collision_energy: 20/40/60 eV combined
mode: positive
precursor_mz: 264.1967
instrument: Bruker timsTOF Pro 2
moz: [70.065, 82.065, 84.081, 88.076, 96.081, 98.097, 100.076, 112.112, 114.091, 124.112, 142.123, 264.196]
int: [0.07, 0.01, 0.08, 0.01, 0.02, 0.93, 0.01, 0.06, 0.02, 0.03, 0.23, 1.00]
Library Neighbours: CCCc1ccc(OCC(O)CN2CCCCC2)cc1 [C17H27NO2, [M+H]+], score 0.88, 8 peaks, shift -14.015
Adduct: [M+H]+
Formula: C16H25NO2
Precursor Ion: C16H26NO2+
Fragments: 142.123 C8H16NO+; 112.112 C7H14N+; 98.097 C6H12N+; 84.081 C5H10N+; 70.065 C4H8N+
Diagnostic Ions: 84.081 = tetrahydropyridinium (piperidine type)
Rdbe: 5
Smiles: Cc1cccc(C)c1OC1CCN(CCCO)CC1
